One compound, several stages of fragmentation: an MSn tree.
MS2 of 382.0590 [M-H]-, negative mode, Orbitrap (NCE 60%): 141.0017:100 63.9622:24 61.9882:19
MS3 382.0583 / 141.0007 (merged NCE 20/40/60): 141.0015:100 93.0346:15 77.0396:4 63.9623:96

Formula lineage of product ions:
C17H17FNO4S2-, minus C11H12FNO2S gives C6H5O2S-
Formula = C17H18FNO4S2
Smiles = S(=O)(=O)(Cc1cccc(F)c1)N1CCC(S(=O)(=O)c2ccccc2)C1
